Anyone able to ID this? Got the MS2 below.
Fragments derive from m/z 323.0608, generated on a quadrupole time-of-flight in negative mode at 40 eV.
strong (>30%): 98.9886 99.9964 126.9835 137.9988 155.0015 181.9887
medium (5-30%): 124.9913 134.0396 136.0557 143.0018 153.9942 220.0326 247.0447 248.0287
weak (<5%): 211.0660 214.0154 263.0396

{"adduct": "[M-H]-", "neutral_mass": "324.0677", "precursor_ion": "C15H13ClFN2O3-", "fragments": "181.9887 C7H3ClN2O2-; 155.0015 C6H4ClN2O-; 143.0018 C5H4ClN2O-; 136.0557 C8H7FN-; 99.9964 C4H3ClN-", "formula": "C15H14ClFN2O3", "rdbe": "9", "groups": "ester, amide, methoxy, benzene ring, aryl fluoride, aryl chloride", "smiles": "COC(=O)C(Cc1ccc(F)cc1)NC(=O)c1cc(Cl)c[nH]1"}
